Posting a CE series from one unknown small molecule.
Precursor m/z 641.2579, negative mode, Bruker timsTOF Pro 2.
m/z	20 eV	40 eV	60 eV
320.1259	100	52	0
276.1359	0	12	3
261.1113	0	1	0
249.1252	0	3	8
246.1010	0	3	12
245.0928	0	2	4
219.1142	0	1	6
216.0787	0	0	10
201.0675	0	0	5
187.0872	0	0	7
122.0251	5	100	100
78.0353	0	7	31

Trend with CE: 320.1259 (C15H18N3O5-) dominant early, 122.0251 (C6H4NO2-) dominant late.
Adduct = [2M-H]-
Fragments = 320.1259 C15H18N3O5-, 276.1359 C14H18N3O3-, 122.0251 C6H4NO2-, 78.0353 C5H4N-
Formula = C15H19N3O5
Smiles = CNC(=O)C1(COC)CCCN1C(=O)c1ccc(C(=O)O)nc1
Name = 5-[2-(methoxymethyl)-2-(methylcarbamoyl)pyrrolidine-1-carbonyl]pyridine-2-carboxylic acid
